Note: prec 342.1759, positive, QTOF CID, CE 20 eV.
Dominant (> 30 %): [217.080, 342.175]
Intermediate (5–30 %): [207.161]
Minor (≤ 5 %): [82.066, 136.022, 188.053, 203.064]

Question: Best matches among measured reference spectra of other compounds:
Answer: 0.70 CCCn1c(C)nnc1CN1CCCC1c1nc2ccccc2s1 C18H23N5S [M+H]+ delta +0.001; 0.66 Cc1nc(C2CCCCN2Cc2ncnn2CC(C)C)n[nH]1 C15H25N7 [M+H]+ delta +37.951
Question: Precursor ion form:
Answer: [M+H]+
Question: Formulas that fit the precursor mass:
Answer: C18H23N5S (+3.5 ppm), C20H24ClN3 (+8.1 ppm), C17H22F3N3O (-8.4 ppm); 37 CHNOPSFCl formulas within 10 ppm
Question: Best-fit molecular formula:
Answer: C18H23N5S
Question: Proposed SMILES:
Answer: CC(C)Cn1ncnc1CN1CCCC1c1nc2ccccc2s1
Question: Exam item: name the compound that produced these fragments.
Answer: 2-(1-{[1-(2-methylpropyl)-1H-1,2,4-triazol-5-yl]methyl}pyrrolidin-2-yl)-1,3-benzothiazole
